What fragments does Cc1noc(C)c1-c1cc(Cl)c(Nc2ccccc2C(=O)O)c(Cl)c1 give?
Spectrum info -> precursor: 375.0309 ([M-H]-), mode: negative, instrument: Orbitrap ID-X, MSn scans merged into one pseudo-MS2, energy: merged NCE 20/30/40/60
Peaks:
> 226.0423 (609)
> 254.0369 (304)
> 262.0184 (89)
> 262.0498 (153)
> 298.0264 (280)
> 334.0028 (103)
> 339.0526 (652) (C18H12ClN2O3-)
> 375.0295 (999) (C18H13Cl2N2O3-)
